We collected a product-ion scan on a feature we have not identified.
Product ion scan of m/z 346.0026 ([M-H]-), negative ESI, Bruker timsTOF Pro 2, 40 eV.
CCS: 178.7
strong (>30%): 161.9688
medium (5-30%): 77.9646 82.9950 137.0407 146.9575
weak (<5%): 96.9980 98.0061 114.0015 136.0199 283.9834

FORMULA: C13H11F2NO4S2
SMILES: s1ccc(S(=O)(=O)NC(CC(=O)O)c2ccc(F)cc2F)c1
